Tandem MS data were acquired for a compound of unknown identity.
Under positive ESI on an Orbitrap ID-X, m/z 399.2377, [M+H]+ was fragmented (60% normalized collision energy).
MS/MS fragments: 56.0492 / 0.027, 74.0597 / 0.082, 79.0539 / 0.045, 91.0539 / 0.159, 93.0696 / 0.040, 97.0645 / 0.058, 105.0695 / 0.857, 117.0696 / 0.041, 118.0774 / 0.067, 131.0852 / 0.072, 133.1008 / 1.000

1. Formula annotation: C22H30N4O3
2. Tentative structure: CC(C)c1ccc(Cn2nccc2NC(=O)N2CCOC3(CCCOC3)C2)cc1
